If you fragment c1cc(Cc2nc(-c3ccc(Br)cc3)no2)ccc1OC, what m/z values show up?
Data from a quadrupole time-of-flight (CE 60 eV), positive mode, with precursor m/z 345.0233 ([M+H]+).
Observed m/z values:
- 77.040 <0.158>
- 78.047 <0.122>
- 91.055 <0.143>
- 106.042 <0.045>
- 121.065 <1.000>
- 154.950 <0.068>
